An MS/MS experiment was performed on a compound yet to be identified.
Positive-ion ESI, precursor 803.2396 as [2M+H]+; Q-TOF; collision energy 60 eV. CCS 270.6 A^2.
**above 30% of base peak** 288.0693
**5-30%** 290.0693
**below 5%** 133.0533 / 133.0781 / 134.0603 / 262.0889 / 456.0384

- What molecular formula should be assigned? C18H19N5O4S
- Structural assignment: Cc1ccc(S(=O)(=O)N(C)c2ccc(C(=O)NCc3n[nH]c(=O)[nH]3)cc2)cc1
